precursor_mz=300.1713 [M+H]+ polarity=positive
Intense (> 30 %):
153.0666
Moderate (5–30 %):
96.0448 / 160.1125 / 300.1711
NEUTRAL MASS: 299.1634
FORMULA: C17H21N3O2
FRAGMENTS: 160.1125 C11H14N+; 153.0666 C7H9N2O2+
SMILES: O=c1c(CN2c3ccccc3CC2(C)C)cn(C)c(=O)n1C
NAME: 5-[(2,2-dimethyl-2,3-dihydro-1H-indol-1-yl)methyl]-1,3-dimethyl-1,2,3,4-tetrahydropyrimidine-2,4-dione
INSTRUMENT: Bruker timsTOF Pro 2
COLLISION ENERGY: 20 eV
CCS: 169.5
